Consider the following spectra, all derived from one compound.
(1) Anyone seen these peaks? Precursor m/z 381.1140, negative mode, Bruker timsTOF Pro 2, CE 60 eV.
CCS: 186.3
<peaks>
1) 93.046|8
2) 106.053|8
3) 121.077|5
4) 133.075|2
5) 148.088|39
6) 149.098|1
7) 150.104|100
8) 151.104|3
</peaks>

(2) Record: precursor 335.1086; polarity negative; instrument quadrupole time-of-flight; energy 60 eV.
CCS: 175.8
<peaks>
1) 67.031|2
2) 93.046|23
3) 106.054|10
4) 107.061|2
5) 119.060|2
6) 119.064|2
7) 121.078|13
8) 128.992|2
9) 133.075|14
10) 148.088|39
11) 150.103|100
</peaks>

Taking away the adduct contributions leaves 336.1158 from 381.1140 as [M+HCOO]-; 336.1159 from 335.1086 as [M-H]-.
- Formula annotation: C16H18ClFN4O
- Write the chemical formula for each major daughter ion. from the [M-H]- precursor, 150.103 C8H12N3-; 148.088 C8H10N3-; 133.075 C8H9N2-; 106.054 C6H6N2-; 93.046 C5H5N2-
- Annotated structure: O=C(NCc1ccc(Cl)cc1F)N1CCC(c2ccn[nH]2)CC1
